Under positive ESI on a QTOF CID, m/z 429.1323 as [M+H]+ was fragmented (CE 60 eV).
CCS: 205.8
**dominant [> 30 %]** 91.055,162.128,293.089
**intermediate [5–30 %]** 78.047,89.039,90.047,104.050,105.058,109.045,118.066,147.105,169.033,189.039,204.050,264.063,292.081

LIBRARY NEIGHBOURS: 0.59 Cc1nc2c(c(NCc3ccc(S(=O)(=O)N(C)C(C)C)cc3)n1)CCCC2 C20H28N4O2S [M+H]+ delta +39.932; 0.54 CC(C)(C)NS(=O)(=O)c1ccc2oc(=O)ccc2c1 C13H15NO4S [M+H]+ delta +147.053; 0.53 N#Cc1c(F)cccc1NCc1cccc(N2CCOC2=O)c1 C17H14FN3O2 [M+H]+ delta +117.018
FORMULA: C17H19F3N6O2S
FRAGMENTS: 292.081 C13H9F3N5+, 204.050 C6H5F3N5+, 189.039 C6H4F3N4+
SMILES: CCN(CC)S(=O)(=O)c1ccc(CNc2ccc3nnc(C(F)(F)F)n3n2)cc1
